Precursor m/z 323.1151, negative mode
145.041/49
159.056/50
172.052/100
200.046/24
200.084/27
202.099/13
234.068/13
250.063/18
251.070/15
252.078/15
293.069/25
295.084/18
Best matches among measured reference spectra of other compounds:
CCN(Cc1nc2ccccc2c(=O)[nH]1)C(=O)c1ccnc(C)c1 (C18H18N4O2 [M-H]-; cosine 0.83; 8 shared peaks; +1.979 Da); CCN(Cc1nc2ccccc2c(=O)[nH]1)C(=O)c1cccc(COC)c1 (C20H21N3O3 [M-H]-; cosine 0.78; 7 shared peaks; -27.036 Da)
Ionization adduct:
[M-H]-
Monoisotopic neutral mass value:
324.1222
Provide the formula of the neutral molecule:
C17H16N4O3
State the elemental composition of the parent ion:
C17H15N4O3-
Inferred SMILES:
CCN(Cc1nc2ccccc2c(=O)[nH]1)C(=O)c1cc[nH]c(=O)c1
MS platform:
Bruker timsTOF Pro 2
Collision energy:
40 eV
CCS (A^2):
172.1
